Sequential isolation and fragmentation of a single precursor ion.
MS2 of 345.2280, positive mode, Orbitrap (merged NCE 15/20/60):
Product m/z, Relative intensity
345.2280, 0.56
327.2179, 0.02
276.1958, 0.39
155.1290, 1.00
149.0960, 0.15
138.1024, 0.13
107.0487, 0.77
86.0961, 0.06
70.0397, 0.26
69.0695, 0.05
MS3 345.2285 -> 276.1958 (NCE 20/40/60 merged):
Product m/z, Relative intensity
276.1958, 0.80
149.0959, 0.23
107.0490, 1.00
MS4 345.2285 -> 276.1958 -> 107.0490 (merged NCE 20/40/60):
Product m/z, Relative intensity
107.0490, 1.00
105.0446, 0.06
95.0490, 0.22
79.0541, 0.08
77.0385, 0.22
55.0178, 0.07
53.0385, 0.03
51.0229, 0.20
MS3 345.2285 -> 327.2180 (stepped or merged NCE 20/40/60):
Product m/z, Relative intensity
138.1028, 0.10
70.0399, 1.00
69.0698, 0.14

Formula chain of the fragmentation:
C19H29N4O2+ -(C2H3N3)-> C17H26NO2+ -(C10H19NO)-> C7H7O+
C19H29N4O2+ -(H2O)-> C19H27N4O+
adduct	[M+H]+
formula	C19H28N4O2
smiles	C(Cc1ccc(OCCC)cc1)C(=O)NC(Cn1nccn1)C(C)C
